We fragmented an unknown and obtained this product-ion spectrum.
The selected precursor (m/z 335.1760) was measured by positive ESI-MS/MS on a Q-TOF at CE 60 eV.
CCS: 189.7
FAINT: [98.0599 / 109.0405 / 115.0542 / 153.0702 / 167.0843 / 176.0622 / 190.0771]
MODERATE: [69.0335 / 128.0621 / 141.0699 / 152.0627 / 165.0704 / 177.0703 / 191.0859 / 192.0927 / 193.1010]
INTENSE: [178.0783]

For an [M+H]+ ion, the uncharged species has mass 335.1760 - 1.0073 = 334.1687 Da.
Mass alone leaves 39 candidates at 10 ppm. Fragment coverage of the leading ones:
C12H24FN6O2P +1.5 ppm, 90%
C21H22N2O2 +1.8 ppm, 96%
C14H19FN8O +6.4 ppm, 96%
C17H18N8 +9.8 ppm, 87%
Candidate C21H22N2O2 preferred (+1.8 ppm, RDBE 12); candidates such as C14H19FN8O achieve the same coverage only with more heteroatom kinds.
Which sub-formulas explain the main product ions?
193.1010 C15H13+, loss of C6H10N2O2
191.0859 C15H11+, loss of C6H12N2O2
178.0783 C14H10+, loss of C7H13N2O2
165.0704 C13H9+, loss of C8H14N2O2
152.0627 C12H8+, loss of C9H15N2O2
128.0621 C10H8+, loss of C11H15N2O2
69.0335 C4H5O+, loss of C17H18N2O
Fragmentation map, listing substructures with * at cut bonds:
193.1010 *CC=C(CC*)c1cccc2ccccc12
191.0859 *CC=C(CC*)c1cccc2ccccc12
152.0627 *C=C(*)c1cccc2ccccc12
128.0621 *c1cccc2ccccc12
What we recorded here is N-{2-[4-(naphthalen-1-yl)-1,2,3,6-tetrahydropyridin-1-yl]-2-oxoethyl}cyclopropanecarboxamide, with formula C21H22N2O2 and SMILES O=C(NCC(=O)N1CC=C(c2cccc3ccccc23)CC1)C1CC1.
